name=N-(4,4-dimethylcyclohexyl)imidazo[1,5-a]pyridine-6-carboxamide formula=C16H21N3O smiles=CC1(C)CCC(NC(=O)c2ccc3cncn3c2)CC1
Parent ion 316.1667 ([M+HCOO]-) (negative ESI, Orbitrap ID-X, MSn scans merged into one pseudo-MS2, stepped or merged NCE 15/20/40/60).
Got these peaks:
#Product m/z;I;assignment
41.0143;5;
44.9977;68;
90.0349;4;
117.0458;100;C7H5N2-
270.1611;37;C16H20N3O-
